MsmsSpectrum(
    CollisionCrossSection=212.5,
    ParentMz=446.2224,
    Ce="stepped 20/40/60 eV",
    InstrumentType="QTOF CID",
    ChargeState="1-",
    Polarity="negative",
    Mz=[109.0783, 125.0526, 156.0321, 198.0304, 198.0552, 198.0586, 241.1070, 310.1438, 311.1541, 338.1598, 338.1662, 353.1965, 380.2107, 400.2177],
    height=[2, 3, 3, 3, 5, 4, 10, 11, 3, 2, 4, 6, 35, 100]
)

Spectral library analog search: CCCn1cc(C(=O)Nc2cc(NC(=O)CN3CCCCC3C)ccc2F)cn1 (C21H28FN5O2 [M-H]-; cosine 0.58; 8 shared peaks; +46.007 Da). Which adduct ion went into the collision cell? [M+HCOO]-. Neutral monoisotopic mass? 401.2227. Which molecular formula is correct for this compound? C21H28FN5O2. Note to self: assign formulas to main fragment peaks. 400.2177 C21H27FN5O2-, 353.1965 C20H25N4O2-, 125.0526 C6H6FN2-. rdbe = 10. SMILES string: CC1CCCCN1CC(=O)Nc1ccc(F)c(NC(=O)c2cnn(C(C)C)c2)c1.
